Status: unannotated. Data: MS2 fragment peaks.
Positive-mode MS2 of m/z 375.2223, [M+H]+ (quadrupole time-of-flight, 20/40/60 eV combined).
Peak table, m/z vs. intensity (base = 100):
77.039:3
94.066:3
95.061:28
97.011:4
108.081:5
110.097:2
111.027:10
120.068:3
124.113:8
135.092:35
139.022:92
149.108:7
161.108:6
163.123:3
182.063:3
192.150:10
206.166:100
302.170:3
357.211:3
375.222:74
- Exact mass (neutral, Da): 374.2140
- Identify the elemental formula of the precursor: C20H31N4OS+
- Fragment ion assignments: 206.166 C12H20N3+, 139.022 C7H7OS+, 135.092 C8H11N2+, 111.027 C6H7S+, 95.061 C5H7N2+
- Fragment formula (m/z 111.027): C6H7S+
- What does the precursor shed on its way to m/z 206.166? C8H11NOS
- Which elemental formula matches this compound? C20H30N4OS
- Count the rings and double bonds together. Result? 8
- Which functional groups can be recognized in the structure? amide; tertiary amine; piperidine; thiophene; pyrazole
- What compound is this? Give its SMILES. CCc1ccsc1C(=O)N(C)CC1CCCN(CC)C1c1cnn(C)c1
